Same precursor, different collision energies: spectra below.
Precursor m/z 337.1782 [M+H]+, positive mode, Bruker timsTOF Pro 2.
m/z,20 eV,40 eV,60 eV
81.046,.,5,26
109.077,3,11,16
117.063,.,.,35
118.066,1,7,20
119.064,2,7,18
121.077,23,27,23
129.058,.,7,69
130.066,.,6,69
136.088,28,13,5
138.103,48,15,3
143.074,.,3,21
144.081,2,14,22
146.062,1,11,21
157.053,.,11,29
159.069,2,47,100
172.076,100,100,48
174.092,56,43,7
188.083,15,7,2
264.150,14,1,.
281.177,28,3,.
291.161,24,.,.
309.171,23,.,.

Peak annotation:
188.083 C10H10N3O+, 159.069 C8H7N4+, 157.053 C8H5N4+, 138.103 C7H12N3+, 136.088 C7H10N3+, 121.077 C7H9N2+, 109.077 C6H9N2+, 81.046 C4H5N2+
Which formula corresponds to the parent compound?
C18H20N6O
Assigned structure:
CCc1ccccc1-n1cc(C(=O)N2CCC(c3ccn[nH]3)C2)nn1
Substance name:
1-(2-ethylphenyl)-4-[3-(1H-pyrazol-5-yl)pyrrolidine-1-carbonyl]-1H-1,2,3-triazole
